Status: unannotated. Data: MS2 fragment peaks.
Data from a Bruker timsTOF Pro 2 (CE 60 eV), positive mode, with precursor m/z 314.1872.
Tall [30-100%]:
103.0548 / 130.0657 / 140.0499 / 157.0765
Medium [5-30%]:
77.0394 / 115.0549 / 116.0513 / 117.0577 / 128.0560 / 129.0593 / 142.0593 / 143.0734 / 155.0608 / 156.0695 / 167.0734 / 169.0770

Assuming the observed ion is [M+H]+, M is 314.1872 - 1.0073 = 313.1799 Da.
Mass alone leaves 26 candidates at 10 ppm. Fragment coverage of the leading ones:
C9H25FN7O2P +2.5 ppm, 68%
C18H23N3O2 +2.9 ppm, 87%
C8H21F2N9O2 +4.1 ppm, 68%
C11H20FN9O +7.8 ppm, 73%
C23H23N -10.0 ppm, 68%
On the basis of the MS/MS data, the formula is C18H23N3O2 (+2.9 ppm; 9 rings and double bonds).
Explaining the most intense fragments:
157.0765 C10H9N2+, loss of C8H15NO2
156.0695 C10H8N2+, loss of C8H16NO2
155.0608 C10H7N2+, loss of C8H17NO2
140.0499 C10H6N+, loss of C8H18N2O2
77.0394 C6H5+, loss of C12H19N3O2; phenyl
Annotation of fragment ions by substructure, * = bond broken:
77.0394 *c1ccccc1
Output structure c1ccccc1-c1nn(CC)cc1CN1CCCC1CC(=O)O, formula C18H23N3O2.
